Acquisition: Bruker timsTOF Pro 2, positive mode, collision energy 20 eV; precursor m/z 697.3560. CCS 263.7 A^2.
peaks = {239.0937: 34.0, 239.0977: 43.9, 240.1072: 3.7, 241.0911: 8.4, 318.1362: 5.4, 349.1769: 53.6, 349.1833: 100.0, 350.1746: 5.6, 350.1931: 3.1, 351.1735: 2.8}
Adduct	[2M+H]+
Formula	C16H24N6OS
Fragments	239.0977 C10H15N4OS+
Groups	lactam; secondary amine; pyrazole
Smiles	CCc1nnc(CNC2CC(=O)N(C)C2c2c(C)nn(C)c2C)s1
